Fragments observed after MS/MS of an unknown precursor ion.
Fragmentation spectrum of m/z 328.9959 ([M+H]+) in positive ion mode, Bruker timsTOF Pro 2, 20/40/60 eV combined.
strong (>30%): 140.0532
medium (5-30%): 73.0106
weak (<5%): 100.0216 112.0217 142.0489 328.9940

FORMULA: C12H13BrN2O2S
RDBE: 7
GROUPS: amide; furan; thiazole; aryl bromide
SMILES: c1(C)cnc(C(C)(C)NC(=O)c2ccc(Br)o2)s1
NAME: 5-bromo-N-[2-(5-methyl-1,3-thiazol-2-yl)propan-2-yl]furan-2-carboxamide
